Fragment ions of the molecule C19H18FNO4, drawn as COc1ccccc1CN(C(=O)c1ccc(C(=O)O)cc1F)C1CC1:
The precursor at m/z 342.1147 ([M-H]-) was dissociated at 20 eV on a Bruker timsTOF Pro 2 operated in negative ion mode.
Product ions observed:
95.0295 4 C6H4F-
160.0766 3 C10H10NO-
172.0766 3 C11H10NO-
193.0654 5
195.0819 4
222.0558 3
236.0715 3 C15H10NO2-
248.1075 3 C17H14NO-
263.0951 100 C17H13NO2-
278.1183 17 C18H16NO2-
298.1247 59 C18H17FNO2-
342.1145 66 C19H17FNO4-
CCS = 208.6
